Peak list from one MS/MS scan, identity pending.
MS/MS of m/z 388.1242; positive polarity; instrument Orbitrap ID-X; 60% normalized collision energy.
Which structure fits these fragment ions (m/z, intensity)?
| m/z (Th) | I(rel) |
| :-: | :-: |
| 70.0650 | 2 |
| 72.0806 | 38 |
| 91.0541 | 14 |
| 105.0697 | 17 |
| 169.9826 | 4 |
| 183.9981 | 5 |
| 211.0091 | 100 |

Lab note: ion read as [M+H]+, so M = 388.1242 - 1.0073 = 387.1169 Da.
Got 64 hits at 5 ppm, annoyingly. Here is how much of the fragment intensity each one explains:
C11H18N9O5P +0.2 ppm, 100%
C19H22N3O2PS -0.3 ppm, 100%
C13H21F3N3O5P -0.4 ppm, 100%
C20H22ClN3OS -0.7 ppm, 100%
C17H17N5O6 -2.5 ppm, 100%
The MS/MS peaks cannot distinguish C20H22ClN3OS from C17H17N5O6. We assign C20H22ClN3OS (-0.7 ppm error, RDBE 11).
Assign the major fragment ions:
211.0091 C9H8ClN2S+, loss of C11H15NO
169.9826 C7H5ClNS+, loss of C13H18N2O
105.0697 C8H9+, loss of C12H14ClN3OS
91.0541 C7H7+, loss of C13H16ClN3OS; benzyl/tropylium
72.0806 C4H10N+, loss of C16H13ClN2OS
Candidate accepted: CN(C)CCN(C(=O)CCc1ccccc1)c1nc2c(Cl)cccc2s1, C20H22ClN3OS.
